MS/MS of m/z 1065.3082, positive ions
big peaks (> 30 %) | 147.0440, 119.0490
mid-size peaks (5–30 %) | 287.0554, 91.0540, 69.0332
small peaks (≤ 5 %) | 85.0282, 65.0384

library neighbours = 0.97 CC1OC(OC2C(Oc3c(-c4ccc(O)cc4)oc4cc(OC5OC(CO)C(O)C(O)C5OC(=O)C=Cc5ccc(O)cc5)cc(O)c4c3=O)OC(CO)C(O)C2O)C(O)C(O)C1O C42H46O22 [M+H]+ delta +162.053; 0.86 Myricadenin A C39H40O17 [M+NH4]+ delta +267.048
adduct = [M+H]+
neutral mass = 1064.3009
formula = C48H56O27
diagnostic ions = 147.0440 = coumaroyl acylium; 91.0540 = benzyl/tropylium
np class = Shikimates and Phenylpropanoids; Flavonoids
smiles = CC1OC(OC2C(Oc3c(-c4ccc(O)cc4)oc4cc(OC5OC(CO)C(O)C(OC6OC(CO)C(O)C(O)C6O)C5OC(=O)C=Cc5ccc(O)cc5)cc(O)c4c3=O)OC(CO)C(O)C2O)C(O)C(O)C1O
reported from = Allium ursinum
instrument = Orbitrap ID-X
collision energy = NCE 60
